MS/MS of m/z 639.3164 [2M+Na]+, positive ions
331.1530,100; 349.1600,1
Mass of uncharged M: 308.1637
Formula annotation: C18H20N4O
Main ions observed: 331.1530 C18H20N4NaO+
MS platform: Bruker timsTOF Pro 2
Which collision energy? 40 eV
Collision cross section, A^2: 291.7
